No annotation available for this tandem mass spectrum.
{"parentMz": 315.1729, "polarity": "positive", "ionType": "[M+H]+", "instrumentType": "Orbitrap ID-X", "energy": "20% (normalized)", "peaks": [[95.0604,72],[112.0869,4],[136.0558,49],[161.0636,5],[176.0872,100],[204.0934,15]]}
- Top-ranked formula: C16H19FN6
- What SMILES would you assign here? c1(-n2nnc(C(C)NCc3cnn(C)c3)c2C)ccc(F)cc1
